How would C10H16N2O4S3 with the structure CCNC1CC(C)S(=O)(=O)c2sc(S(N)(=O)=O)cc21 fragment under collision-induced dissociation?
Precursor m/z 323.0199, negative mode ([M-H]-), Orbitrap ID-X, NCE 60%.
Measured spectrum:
strong (>30%): 77.9651 [NO2S-]
medium (5-30%): 80.9800 [C4HS-] 63.9620 [O2S-] 154.0328
weak (<5%): 95.9910 [C4H2NS-]
